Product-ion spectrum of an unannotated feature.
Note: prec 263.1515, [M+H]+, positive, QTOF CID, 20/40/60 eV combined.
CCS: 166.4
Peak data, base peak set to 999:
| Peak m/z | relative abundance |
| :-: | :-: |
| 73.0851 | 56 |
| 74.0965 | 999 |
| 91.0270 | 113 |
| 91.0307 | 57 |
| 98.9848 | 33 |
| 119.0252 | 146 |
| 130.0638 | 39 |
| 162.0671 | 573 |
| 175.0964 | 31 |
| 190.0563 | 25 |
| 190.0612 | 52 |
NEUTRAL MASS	262.1430
PRECURSOR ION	C13H19N4O2+
FRAGMENTS	190.0612 C9H8N3O2+, 162.0671 C8H8N3O+, 119.0252 C6H3N2O+, 91.0307 C5H3N2+, 74.0965 C4H12N+
NEUTRAL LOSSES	C4H11N (diethylamine) to 190.0612
FORMULA	C13H18N4O2
RDBE	7
GROUPS	amide; nitrile
SMILES	CCN(CC)C(=O)C(C)NC(=O)c1cc(C#N)c[nH]1
